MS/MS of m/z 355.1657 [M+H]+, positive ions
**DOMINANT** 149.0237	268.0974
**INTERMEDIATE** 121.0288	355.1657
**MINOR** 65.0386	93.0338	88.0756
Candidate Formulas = C20H22N2O4 (+1.3 ppm), C14H28Cl2N4O2 (-1.4 ppm), C23H21F3 (-3.1 ppm), C13H27N2O7P (+8.0 ppm); 66 CHNOPSFCl formulas within 10 ppm
Formula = C20H22N2O4
Fragments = 268.0974 C16H14NO3+; 149.0237 C8H5O3+; 121.0288 C7H5O2+
Name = 3-{[2-(morpholin-4-yl)-2-phenylethyl]carbamoyl}benzoic acid
Smiles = O=C(O)c1cccc(C(=O)NCC(c2ccccc2)N2CCOCC2)c1
Instrument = Bruker timsTOF Pro 2
Collision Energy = 20/40/60 eV combined
Ccs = 188.7
